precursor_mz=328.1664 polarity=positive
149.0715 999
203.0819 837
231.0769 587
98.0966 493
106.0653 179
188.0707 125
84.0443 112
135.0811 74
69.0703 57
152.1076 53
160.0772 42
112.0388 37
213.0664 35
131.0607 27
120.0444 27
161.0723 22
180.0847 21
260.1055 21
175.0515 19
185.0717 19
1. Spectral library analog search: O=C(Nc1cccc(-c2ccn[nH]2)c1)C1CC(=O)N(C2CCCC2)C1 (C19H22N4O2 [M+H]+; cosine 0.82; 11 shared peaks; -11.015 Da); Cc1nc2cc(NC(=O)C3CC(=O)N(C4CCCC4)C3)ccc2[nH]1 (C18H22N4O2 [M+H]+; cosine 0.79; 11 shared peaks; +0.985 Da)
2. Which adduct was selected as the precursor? [M+H]+
3. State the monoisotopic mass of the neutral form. 327.1583
4. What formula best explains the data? C18H21N3O3
5. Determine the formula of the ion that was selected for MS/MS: C18H22N3O3+
6. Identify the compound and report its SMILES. C1CCCC1N1CC(C(=O)Nc2ccc3c(c2)C(=O)NC3)CC1=O
7. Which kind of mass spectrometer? Bruker timsTOF Pro 2
8. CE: 40 eV
9. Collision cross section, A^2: 179.3
